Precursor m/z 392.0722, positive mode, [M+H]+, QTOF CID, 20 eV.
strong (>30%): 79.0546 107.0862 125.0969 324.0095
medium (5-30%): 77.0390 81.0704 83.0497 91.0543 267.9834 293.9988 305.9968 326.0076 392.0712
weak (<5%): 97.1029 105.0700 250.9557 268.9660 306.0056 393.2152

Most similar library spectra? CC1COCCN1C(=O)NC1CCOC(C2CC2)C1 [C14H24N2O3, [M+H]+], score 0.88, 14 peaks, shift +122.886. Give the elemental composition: C16H18BrN5O2. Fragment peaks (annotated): 324.0095 C11H11BrN5O2+; 107.0862 C8H11+; 79.0546 C6H7+. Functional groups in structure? amide; pyrazole; aryl bromide. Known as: 6-(4-bromo-1H-pyrazol-1-yl)-N-(2-cyclopropyloxan-4-yl)pyridazine-3-carboxamide. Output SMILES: O=C(NC1CCOC(C2CC2)C1)c1ccc(-n2cc(Br)cn2)nn1.
